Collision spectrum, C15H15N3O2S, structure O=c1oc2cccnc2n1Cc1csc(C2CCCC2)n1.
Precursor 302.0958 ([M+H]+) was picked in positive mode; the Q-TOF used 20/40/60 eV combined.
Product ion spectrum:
strong (>30%): 166.0694
medium (5-30%): 70.9953 96.0815 168.0651 302.0955
weak (<5%): 69.0702 98.0066
